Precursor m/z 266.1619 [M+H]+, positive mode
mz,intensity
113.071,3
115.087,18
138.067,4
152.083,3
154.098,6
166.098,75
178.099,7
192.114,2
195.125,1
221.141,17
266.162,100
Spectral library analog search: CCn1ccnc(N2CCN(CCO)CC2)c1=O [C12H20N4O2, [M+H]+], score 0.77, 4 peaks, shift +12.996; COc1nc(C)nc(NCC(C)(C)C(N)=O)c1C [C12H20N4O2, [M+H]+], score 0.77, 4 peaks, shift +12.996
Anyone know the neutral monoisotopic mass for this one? 265.1539
Which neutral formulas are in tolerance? C12H19N5O2 (+2.8 ppm), C10H24N3O3P (-3.4 ppm), C11H24ClN3O2 (-4.1 ppm), C7H20ClN9 (+6.0 ppm), C11H23NO6 (+7.9 ppm); 8 CHNOPSFCl formulas within 10 ppm
MolecularFormula: C12H19N5O2
Please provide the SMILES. COc1ccnc(N2CCCN(CC(N)=O)CC2)n1
MS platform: Bruker timsTOF Pro 2
CE: 20 eV
CCS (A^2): 154.5
